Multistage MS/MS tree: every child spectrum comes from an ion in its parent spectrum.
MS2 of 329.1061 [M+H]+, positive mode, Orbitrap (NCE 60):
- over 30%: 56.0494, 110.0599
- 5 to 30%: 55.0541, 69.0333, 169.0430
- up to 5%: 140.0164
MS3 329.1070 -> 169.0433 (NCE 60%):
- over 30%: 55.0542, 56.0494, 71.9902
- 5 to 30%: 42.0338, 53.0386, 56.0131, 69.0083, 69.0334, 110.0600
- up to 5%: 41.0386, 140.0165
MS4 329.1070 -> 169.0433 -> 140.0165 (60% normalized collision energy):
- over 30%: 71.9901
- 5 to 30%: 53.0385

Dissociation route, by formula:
C16H17N4O2S+ -(C9H8N2O)-> C7H9N2OS+ -(CH3N)-> C6H6NOS+
{"formula": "C16H16N4O2S", "smiles": "o1nc(-c2ccc(C)cc2)nc1CSc1nc(=O)c(C)c(C)[nH]1"}
